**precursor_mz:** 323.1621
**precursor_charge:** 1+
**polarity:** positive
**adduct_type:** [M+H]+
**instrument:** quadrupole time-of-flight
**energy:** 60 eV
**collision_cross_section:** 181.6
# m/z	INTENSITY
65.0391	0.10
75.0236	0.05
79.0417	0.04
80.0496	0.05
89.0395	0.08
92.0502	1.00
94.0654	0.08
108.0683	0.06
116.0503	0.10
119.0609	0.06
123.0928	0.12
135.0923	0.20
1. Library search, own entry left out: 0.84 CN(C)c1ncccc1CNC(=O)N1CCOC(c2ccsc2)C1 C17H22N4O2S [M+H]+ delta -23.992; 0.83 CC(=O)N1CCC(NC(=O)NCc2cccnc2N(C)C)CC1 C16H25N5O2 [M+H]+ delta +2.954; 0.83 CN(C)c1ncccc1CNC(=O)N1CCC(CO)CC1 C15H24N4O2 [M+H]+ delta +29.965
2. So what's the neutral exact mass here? 322.1542
3. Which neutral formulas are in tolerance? C14H27O6P (+0.9 ppm), C19H21F3O (+1.2 ppm), C17H18N6O (+1.9 ppm), C8H21F3N6O4 (-8.7 ppm), C16H25F3OS (-9.3 ppm); 39 CHNOPSFCl formulas within 10 ppm
4. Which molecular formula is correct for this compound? C17H18N6O
5. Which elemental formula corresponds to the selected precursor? C17H19N6O+
6. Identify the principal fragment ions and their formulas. 135.0923 C8H11N2+; 123.0928 C7H11N2+; 116.0503 C8H6N+; 92.0502 C6H6N+; 89.0395 C7H5+
7. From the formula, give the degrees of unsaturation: 12
8. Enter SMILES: CN(C)c1ncccc1CNC(=O)c1cccc(-n2ccnn2)c1
